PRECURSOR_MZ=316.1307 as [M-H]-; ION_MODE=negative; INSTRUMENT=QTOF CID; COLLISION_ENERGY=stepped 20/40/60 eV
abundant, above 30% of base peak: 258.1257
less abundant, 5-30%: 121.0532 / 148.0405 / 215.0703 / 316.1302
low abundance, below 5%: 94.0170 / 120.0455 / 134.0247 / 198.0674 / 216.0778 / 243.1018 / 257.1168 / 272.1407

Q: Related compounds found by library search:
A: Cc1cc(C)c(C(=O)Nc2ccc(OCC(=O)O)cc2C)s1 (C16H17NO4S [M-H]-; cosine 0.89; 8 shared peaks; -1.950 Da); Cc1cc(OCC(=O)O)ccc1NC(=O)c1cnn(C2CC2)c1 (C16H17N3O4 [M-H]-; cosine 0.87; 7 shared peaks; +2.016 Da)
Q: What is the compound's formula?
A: C16H19N3O4
Q: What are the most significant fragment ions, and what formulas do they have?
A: 272.1407 C15H18N3O2-, 258.1257 C14H16N3O2-, 216.0778 C11H10N3O2-, 148.0405 C8H6NO2-, 121.0532 C7H7NO-
Q: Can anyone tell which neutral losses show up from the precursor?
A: CO2 (carbon dioxide) to 272.1407
Q: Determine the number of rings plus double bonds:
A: 9
Q: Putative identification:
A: 2-{3-methyl-4-[1-(propan-2-yl)-1H-pyrazole-3-amido]phenoxy}acetic acid
Q: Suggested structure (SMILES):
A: Cc1cc(OCC(=O)O)ccc1NC(=O)c1ccn(C(C)C)n1
